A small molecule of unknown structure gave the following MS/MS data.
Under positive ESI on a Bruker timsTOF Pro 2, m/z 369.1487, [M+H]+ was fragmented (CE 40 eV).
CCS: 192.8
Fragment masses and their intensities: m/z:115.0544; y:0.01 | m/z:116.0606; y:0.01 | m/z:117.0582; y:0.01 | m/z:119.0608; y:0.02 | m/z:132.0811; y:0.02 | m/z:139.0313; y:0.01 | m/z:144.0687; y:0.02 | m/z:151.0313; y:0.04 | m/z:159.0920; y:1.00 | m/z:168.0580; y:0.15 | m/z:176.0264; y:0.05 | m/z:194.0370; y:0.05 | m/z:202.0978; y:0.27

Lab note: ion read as [M+H]+, so M = 369.1487 - 1.0073 = 368.1414 Da.
Taking C20H21ClN4O from the 95 candidates at 10 ppm (+2.8 ppm error, RDBE 12).
Assigned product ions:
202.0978 C11H12N3O+, loss of C9H10ClN
194.0370 C10H9ClNO+, loss of C10H13N3
176.0264 C10H7ClN+, loss of C10H15N3O
168.0580 C9H11ClN+, loss of C11H11N3O
159.0920 C10H11N2+, loss of C10H11ClN2O
151.0313 C9H8Cl+, loss of C11H14N4O
Solution: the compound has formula C20H21ClN4O and SMILES Cn1nc(CCNC(=O)N2CCc3cc(Cl)ccc3C2)c2ccccc21.
